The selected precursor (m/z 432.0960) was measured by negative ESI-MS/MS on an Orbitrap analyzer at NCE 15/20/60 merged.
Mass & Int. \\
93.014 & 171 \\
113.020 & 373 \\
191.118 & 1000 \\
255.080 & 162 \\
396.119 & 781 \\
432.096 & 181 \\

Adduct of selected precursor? [M+Cl]-. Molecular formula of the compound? C18H21F2N3O3S. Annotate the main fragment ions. 396.119 C18H20F2N3O3S-, 191.118 C11H15N2O-, 93.014 C6H2F-. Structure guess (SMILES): CC(C)CN1CCn2cc(S(=O)(=O)NCc3ccc(F)cc3F)cc2C1=O.
